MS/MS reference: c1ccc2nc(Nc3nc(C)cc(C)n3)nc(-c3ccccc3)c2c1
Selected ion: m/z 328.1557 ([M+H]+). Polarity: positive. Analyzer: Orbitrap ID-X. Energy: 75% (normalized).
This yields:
42.0336 17
51.0226 14
53.0383 17
66.0334 18
77.0382 100 C6H5+
80.0490 26
82.0647 27
95.0487 80
105.0443 32 C6H5N2+
107.0599 24 C6H7N2+
205.0761 98 C14H9N2+
222.1028 31 C14H12N3+
223.0867 40
247.0980 26
284.1191 16
328.1564 22 C20H18N5+
